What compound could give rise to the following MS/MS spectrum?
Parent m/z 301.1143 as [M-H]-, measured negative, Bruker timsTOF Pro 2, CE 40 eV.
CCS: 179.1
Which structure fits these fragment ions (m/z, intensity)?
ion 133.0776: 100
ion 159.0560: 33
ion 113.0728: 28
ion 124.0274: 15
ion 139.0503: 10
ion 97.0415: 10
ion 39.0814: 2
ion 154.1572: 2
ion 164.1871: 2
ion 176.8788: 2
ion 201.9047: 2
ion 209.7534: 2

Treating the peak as [M-H]- leaves a neutral of 301.1143 + 1.0073 = 302.1216 Da.
formula_candidates=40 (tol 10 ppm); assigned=C12H19FN4O2S; error=+1.0 ppm; rdbe=5
The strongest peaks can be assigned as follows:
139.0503 C6H7N2O2-, loss of C6H11FN2S
124.0274 C5H4N2O2-, loss of C7H14FN2S
113.0728 C5H9N2O-, loss of C7H9FN2OS
These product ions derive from c1cnc(C(CC)NC(=O)NC(C)C(=O)NCCF)s1, molecular formula C12H19FN4O2S.
